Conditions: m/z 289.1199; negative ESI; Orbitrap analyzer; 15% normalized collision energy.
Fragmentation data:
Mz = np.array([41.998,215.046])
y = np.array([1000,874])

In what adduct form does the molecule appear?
[M-H]-
Provide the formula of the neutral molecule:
C15H18N2O4
What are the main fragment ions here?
215.046 C11H7N2O3-, 41.998 CNO-
Anything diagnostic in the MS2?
41.998 = cyanate
Assigned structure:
CC(C)(C)OC(=O)NC(CC(=O)O)c1ccc(C#N)cc1
